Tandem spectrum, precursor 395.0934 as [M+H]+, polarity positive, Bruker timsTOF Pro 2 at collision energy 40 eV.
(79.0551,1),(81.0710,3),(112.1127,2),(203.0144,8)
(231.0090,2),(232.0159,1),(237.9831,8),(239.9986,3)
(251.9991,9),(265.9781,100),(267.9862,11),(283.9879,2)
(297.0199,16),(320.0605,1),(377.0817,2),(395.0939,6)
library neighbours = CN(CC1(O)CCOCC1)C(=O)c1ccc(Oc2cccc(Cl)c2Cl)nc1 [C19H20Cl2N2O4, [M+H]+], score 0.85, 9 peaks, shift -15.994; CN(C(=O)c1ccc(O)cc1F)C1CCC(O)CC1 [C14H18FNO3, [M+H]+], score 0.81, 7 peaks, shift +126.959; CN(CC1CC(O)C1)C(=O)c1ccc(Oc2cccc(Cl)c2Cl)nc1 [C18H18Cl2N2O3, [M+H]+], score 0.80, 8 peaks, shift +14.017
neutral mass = 394.0851
candidate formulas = C19H20Cl2N2O3 (+2.6 ppm), C18H19F5S2 (+3.3 ppm), C23H20ClO2P (-7.2 ppm); 202 CHNOPSFCl formulas within 10 ppm
formula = C19H20Cl2N2O3
smiles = CN(CC1(O)CCCC1)C(=O)c1ccc(Oc2cccc(Cl)c2Cl)nc1
